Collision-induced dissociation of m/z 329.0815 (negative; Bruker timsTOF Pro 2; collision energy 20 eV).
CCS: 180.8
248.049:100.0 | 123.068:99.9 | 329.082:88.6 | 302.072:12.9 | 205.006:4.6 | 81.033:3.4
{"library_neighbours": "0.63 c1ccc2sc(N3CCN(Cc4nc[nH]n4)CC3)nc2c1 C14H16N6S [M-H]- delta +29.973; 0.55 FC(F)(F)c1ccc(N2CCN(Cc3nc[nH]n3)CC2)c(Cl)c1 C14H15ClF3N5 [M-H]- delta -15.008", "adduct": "[M-H]-", "formula": "C16H15ClN4O2", "fragments": "302.072 C15H13ClN3O2-, 248.049 C13H11ClNO2-, 123.068 C5H7N4-", "neutral_losses": "CHN (hydrogen cyanide) to 302.072", "smiles": "Cc1c(Cl)ccc2c(CC(=O)N3CCn4cnnc4C3)coc12"}
